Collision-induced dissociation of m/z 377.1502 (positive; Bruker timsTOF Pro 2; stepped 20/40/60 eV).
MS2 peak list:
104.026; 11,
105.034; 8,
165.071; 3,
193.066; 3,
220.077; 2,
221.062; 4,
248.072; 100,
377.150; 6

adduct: [M+H]+
precursor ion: C22H21N2O4+
diagnostic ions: 105.034 = benzoyl
formula: C22H20N2O4
rdbe: 14
groups: carboxylic acid, amide, benzene ring, piperidine
smiles: O=C(O)C1CCN(C(=O)c2ccccc2-c2ncc(-c3ccccc3)o2)CC1
